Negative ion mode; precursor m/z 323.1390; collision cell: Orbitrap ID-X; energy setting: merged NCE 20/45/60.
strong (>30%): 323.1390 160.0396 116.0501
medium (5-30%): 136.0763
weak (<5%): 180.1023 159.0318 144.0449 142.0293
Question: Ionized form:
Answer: [M-H]-
Question: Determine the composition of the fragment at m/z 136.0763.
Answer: C8H10NO-
Question: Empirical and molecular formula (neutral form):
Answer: C19H20N2O3
Question: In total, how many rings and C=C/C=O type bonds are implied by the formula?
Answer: 11
Question: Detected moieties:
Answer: ester, ketone, tertiary amine, benzene ring, indole, piperidine
Question: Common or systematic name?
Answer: dolasetron
Question: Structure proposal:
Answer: O=C(OC1CC2CC3CC(C1)N2CC3=O)c1c[nH]c2ccccc12
